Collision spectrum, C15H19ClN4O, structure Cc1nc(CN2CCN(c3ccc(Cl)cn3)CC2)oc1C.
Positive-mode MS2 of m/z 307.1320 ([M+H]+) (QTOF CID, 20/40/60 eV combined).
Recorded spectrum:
strong (>30%): 307.1325 [C15H20ClN4O+] 210.0801 [C10H13ClN3+] 181.0537 [C9H10ClN2+] 155.0380 [C7H8ClN2+] 111.9958 [C5H3ClN+] 110.0611 [C6H8NO+]
medium (5-30%): 198.0801 [C9H13ClN3+] 196.0637 [C9H11ClN3+] 195.0563 153.0222 [C7H6ClN2+] 129.0226 [C5H6ClN2+] 82.0664 [C5H8N+]
Ion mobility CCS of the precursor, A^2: 174.2
